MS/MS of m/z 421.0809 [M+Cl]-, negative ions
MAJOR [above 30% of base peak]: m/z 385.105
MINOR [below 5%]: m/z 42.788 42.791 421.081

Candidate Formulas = C17H18ClF3N4O (-1.6 ppm), C22H23ClO2S (+2.0 ppm), C20H19FN2O3S (+3.8 ppm); 79 CHNOPSFCl formulas within 5 ppm
Formula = C17H18ClF3N4O
Neutral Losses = ClH (hydrogen chloride) to 385.105
Smiles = O=C(NCC1CCN(CC(F)(F)F)C1)c1cc(-c2ccccc2Cl)n[nH]1
Instrument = Orbitrap ID-X
Collision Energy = NCE 15%
